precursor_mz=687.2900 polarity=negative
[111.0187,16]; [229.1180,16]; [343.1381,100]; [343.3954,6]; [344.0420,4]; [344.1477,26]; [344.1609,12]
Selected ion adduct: [2M-H]-. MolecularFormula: C17H20N4O4. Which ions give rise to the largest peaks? 111.0187 C4H3N2O2-. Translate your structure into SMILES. CC1(C(=O)NCCc2nc(=O)o[nH]2)CCCN1C(=O)c1ccccc1. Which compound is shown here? 1-benzoyl-2-methyl-N-[2-(5-oxo-2,5-dihydro-1,2,4-oxadiazol-3-yl)ethyl]pyrrolidine-2-carboxamide. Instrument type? Bruker timsTOF Pro 2. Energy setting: 20/40/60 eV combined. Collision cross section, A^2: 253.4.
